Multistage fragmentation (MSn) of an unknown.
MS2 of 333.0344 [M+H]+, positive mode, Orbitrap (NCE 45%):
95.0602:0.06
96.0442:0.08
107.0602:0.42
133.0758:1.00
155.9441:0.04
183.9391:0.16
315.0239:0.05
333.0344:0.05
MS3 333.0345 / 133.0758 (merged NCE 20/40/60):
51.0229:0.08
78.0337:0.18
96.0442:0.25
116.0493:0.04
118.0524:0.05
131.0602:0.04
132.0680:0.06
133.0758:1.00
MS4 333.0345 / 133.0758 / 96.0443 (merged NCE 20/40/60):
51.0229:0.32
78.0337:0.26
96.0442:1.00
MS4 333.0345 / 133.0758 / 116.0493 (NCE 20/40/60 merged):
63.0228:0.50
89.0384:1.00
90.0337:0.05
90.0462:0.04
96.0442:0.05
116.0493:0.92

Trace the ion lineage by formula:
C14H14BrN4O+, minus C6H5BrN2O gives C8H9N2+, minus H3N gives C8H6N+
formula: C14H13BrN4O
smiles: O=C(NC1CN(c2ccccn2)C1)c1cncc(Br)c1
